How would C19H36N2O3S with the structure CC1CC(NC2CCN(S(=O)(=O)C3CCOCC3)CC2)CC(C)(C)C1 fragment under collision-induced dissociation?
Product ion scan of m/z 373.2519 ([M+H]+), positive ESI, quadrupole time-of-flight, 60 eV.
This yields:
69.0712(30)
83.0864(86)
84.0817(70)
96.0815(100)
98.0974(76)
100.0223(73)
124.1125(45)
130.0332(45)
